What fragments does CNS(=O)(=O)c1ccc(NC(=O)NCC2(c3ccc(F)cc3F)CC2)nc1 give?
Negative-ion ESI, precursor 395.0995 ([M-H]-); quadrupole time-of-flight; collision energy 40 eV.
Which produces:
strong (>30%): 93.046 [C5H5N2-] 186.034 [C6H8N3O2S-]
medium (5-30%): 108.033 156.000
weak (<5%): 77.964 [NO2S-] 92.039 120.057
